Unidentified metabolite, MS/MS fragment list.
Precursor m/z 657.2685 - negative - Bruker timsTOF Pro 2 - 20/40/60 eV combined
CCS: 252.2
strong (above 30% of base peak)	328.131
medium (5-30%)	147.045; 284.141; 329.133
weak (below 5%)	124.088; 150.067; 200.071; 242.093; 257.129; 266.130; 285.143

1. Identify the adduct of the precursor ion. [2M-H]-
2. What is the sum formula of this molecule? C17H19N3O4
3. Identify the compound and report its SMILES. CC(C)(C(=O)O)n1cc(NC(=O)C2COc3ccccc3C2)cn1
